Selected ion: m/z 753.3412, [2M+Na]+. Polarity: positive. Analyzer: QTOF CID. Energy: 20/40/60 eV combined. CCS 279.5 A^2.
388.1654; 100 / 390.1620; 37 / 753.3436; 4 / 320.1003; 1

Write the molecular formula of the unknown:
C20H28ClNO3
Degree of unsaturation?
7
Structure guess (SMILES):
CCCC1(CO)CCN(C(=O)c2cc(Cl)ccc2OC2CCCC2)C1
Best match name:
{1-[5-chloro-2-(cyclopentyloxy)benzoyl]-3-propylpyrrolidin-3-yl}methanol
